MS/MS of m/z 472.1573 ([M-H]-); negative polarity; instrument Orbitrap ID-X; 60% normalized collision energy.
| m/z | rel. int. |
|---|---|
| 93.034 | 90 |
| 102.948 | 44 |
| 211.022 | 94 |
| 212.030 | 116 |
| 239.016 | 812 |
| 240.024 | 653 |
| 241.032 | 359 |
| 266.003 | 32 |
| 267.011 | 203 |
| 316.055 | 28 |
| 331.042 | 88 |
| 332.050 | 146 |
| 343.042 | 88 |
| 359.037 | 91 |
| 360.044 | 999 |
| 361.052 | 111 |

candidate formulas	C16H33ClF4N3O2PS (-2.1 ppm), C28H27NO4S (-3.2 ppm), C15H32ClF3N3O6P (-5.0 ppm); 128 CHNOPSFCl formulas within 5 ppm
formula	C28H27NO4S
class	Carbonyl compounds
smiles	O=C(c1ccc(OCCN2CCCCC2)cc1)c1c(-c2ccc(O)cc2)sc2cc(O)ccc12
name	raloxifene
